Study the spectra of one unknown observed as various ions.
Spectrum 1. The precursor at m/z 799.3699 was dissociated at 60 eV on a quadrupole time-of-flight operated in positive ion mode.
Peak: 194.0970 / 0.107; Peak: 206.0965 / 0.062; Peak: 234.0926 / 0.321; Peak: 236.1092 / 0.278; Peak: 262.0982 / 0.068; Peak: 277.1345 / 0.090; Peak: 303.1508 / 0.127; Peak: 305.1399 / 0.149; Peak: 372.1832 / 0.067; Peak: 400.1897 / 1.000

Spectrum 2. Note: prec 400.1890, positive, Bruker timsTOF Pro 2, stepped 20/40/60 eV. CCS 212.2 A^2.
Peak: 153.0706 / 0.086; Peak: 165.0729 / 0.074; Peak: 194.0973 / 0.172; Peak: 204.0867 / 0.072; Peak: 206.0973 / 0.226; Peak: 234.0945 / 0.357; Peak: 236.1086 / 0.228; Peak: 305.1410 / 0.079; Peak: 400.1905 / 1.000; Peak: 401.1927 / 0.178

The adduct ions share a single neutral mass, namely 399.1813 from 799.3699 as [2M+H]+; 399.1817 from 400.1890 as [M+H]+.
- MolecularFormula: C22H21N7O
- Assign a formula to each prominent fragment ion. from the [M+H]+ precursor, 305.1410 C18H17N4O+, 153.0706 C12H9+
- What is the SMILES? Cc1c(C(=O)N2CCn3cnnc3C2C)nnn1-c1ccc(-c2ccccc2)cc1
